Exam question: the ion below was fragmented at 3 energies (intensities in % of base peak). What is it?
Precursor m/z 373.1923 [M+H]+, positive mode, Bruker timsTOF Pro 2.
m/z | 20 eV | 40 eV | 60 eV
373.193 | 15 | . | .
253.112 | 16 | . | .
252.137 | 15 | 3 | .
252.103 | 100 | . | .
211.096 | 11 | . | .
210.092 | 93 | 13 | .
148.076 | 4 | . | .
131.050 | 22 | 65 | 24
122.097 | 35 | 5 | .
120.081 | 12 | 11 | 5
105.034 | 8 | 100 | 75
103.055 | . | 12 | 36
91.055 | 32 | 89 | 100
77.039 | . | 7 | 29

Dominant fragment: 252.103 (C16H14NO2+) at low energy, 91.055 (C7H7+) at high energy.
Exercise: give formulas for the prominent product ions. 253.112 C16H15NO2+; 252.137 C17H18NO+; 252.103 C16H14NO2+; 210.092 C14H12NO+; 131.050 C9H7O+; 122.097 C8H12N+; 120.081 C8H10N+; 105.034 C7H5O+
Which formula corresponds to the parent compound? C24H24N2O2
Enter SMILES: CN(Cc1ccccc1)C(=O)CC(NC(=O)c1ccccc1)c1ccccc1
